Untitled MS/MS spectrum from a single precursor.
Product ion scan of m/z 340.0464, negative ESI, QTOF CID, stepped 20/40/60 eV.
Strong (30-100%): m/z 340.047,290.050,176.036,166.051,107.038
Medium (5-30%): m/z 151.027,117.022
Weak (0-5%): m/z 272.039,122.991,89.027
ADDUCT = [M-H]-
FORMULA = C15H13F2NO4S
RDBE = 9
GROUPS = ester, amide, methoxy, benzene ring, thiophene
SMILES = COC(=O)c1ccc(NC(=O)Cc2ccsc2)c(OC(F)F)c1
